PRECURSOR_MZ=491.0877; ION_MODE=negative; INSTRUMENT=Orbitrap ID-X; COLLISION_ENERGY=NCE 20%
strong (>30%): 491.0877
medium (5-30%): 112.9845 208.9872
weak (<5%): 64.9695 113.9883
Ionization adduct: [M-H]-
What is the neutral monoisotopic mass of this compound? 492.0967
So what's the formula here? C23H19F3N2O5S
Top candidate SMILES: O=C(Nc1ccc2c(c1)OCCO2)c1ccc(CNS(=O)(=O)c2cccc(C(F)(F)F)c2)cc1
